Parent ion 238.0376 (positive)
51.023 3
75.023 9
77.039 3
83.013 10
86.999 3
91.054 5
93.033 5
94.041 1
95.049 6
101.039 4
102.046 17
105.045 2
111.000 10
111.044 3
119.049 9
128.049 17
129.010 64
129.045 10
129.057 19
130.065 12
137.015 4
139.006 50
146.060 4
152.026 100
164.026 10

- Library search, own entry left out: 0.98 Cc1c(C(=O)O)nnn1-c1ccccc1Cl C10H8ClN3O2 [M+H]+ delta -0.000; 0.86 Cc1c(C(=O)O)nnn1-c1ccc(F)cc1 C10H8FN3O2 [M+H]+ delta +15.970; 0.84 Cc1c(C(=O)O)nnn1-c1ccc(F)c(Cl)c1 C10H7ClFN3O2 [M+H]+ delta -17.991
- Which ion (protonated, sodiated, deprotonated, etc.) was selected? [M+H]+
- Monoisotopic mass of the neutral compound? 237.0305
- Formula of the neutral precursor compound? C10H8ClN3O2
- Predicted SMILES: Cc1c(C(=O)O)nnn1-c1cccc(Cl)c1
- Instrument: Orbitrap ID-X
- Energy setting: NCE 60%
